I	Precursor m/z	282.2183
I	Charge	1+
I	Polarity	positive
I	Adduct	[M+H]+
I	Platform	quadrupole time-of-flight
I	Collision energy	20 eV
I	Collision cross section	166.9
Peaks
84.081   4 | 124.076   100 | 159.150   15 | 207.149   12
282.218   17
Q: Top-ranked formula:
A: C15H27N3O2
Q: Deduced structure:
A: CCc1nc(C)c(CN2CCC(N(C)CCO)CC2)o1
